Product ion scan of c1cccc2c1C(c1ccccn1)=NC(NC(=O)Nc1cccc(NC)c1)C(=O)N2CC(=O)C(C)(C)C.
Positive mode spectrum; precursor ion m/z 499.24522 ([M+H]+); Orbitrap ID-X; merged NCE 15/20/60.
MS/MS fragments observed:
57.06981 21
195.09175 14
206.07142 31
207.07919 48
221.09502 13
306.16043 52
334.15552 29
351.18207 100
